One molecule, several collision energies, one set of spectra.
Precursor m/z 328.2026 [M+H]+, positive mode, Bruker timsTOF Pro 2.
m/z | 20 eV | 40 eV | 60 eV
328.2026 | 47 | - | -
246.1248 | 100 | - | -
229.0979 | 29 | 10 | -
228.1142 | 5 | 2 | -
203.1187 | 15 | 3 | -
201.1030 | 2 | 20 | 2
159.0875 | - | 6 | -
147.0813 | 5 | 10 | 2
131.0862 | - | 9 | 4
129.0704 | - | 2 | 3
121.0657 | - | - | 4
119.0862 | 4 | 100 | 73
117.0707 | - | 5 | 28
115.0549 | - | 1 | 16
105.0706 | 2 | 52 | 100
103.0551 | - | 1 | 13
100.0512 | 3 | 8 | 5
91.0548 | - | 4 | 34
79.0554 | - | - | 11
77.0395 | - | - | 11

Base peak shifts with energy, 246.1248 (C13H16N3O2+) first, then 105.0706 (C8H9+) at the top of the ramp.
Can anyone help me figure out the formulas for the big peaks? 246.1248 C13H16N3O2+; 229.0979 C13H13N2O2+; 203.1187 C12H15N2O+; 201.1030 C12H13N2O+; 119.0862 C9H11+; 117.0707 C9H9+; 105.0706 C8H9+; 103.0551 C8H7+
Identify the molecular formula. C19H25N3O2
Please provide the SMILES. Cc1cccc(CCc2nc(CC(=O)NC3CCCCC3)no2)c1
What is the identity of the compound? N-cyclohexyl-2-{5-[2-(3-methylphenyl)ethyl]-1,2,4-oxadiazol-3-yl}acetamide
